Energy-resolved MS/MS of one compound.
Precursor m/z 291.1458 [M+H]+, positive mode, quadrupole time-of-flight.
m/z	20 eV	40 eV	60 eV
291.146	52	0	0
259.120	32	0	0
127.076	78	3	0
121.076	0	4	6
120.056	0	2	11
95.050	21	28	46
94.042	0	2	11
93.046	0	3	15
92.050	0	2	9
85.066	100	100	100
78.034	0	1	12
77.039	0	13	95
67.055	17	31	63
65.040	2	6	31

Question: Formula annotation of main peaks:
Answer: 259.120 C13H15N4O2+, 93.046 C5H5N2+, 85.066 C5H9O+, 67.055 C5H7+, 65.040 C5H5+
Question: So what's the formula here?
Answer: C14H18N4O3
Question: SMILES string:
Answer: CCOc1cnc(-c2noc(C3(CCOC)CC3)n2)cn1
